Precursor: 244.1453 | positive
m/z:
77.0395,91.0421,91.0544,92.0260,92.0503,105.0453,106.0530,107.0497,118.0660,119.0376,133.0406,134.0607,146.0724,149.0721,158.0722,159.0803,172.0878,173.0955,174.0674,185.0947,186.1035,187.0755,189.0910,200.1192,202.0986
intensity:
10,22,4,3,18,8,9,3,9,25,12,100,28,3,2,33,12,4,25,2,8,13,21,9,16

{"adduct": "[M+H]+", "neutral_mass": "243.1372", "formula": "C14H17N3O", "precursor_ion": "C14H18N3O+", "fragments": "202.0986 C11H12N3O+, 189.0910 C10H11N3O+, 187.0755 C10H9N3O+, 174.0674 C9H8N3O+, 146.0724 C8H8N3+", "groups": "methoxy; benzene ring", "name": "3-(4-methoxyphenyl)-5H,6H,7H,8H,9H-[1,2,4]triazolo[4,3-a]azepine", "smiles": "c1(-c2nnc3n2CCCCC3)ccc(OC)cc1", "instrument": "Bruker timsTOF Pro 2", "collision_energy": "60 eV", "ccs": "155.4"}
